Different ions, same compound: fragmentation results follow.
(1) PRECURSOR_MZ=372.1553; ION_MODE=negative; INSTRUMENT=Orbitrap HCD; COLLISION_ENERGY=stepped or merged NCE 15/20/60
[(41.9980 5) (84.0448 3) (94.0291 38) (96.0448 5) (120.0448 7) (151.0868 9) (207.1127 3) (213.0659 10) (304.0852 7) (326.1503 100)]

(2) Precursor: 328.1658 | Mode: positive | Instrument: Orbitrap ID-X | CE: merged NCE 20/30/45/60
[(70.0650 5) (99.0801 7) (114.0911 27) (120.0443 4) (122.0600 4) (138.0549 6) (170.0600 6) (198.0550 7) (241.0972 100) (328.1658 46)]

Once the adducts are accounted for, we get 327.1571 from 372.1553 as [M+HCOO]-; 327.1585 from 328.1658 as [M+H]+.
- Provide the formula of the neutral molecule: C18H21N3O3
- Fragment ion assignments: from the [M+HCOO]- precursor, 326.1503 C18H20N3O3-; 213.0659 C12H9N2O2-; 151.0868 C8H11N2O-; 120.0448 C7H6NO-; 94.0291 C5H4NO-
- What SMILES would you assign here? O=C(Nc1ccccc1)c1ccc(=O)n(CCN2CCOCC2)c1
- What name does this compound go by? 1-[2-(MORPHOLIN-4-YL)ETHYL]-6-OXO-N-PHENYL-1,6-DIHYDROPYRIDINE-3-CARBOXAMIDE
